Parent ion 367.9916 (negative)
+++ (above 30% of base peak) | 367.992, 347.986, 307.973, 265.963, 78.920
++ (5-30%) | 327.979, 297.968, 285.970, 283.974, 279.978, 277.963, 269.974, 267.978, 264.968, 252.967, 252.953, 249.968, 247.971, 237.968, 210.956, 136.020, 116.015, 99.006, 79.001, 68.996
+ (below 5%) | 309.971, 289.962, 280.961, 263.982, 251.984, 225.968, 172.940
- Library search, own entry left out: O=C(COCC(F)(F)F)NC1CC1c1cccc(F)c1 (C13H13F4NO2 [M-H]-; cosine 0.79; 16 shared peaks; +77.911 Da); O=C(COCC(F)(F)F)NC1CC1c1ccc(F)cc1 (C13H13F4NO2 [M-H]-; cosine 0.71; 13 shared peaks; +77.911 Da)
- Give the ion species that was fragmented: [M-H]-
- Elemental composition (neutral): C13H12BrF4NO2
- Which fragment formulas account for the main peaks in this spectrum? 347.986 C13H10BrF3NO2-; 307.973 C13H8BrFNO2-; 78.920 Br-
- Which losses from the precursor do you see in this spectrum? FH (hydrogen fluoride) to 347.986
- Diagnostic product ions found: 78.920 = bromide
- What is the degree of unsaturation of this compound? 6
- Enter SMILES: O=C(COCC(F)(F)F)NC1CC1c1ccc(Br)c(F)c1
- Instrument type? Bruker timsTOF Pro 2
- Which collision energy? 20/40/60 eV combined
- CCS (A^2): 172.8
